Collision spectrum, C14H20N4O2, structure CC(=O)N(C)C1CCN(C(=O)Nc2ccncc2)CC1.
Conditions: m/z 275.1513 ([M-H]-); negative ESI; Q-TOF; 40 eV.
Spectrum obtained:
tall [above 30% of base peak]: 72.0450	119.0254 | medium [5-30%]: 93.0462	233.1434 | short [below 5%]: 91.0294	121.0386	275.1476
